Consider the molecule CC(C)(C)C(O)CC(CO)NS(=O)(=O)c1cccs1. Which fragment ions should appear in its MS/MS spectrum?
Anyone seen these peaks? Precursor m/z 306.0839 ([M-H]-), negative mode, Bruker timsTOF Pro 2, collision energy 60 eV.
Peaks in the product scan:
[77.9656, 100],[82.9959, 38],[161.9691, 33]
CCS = 168.3
